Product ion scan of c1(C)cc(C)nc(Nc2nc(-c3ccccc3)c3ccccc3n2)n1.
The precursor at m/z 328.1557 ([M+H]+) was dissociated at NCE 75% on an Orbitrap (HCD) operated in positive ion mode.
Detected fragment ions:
(42.034, 17);(51.023, 14);(53.038, 17);(66.033, 18);(77.038, 100) = C6H5+;(80.049, 26);(82.065, 27);(95.049, 80);(105.044, 32) = C6H5N2+;(107.060, 24) = C6H7N2+;(205.076, 98) = C14H9N2+;(222.103, 31) = C14H12N3+;(223.087, 40);(247.098, 26);(284.119, 16);(328.156, 22) = C20H18N5+
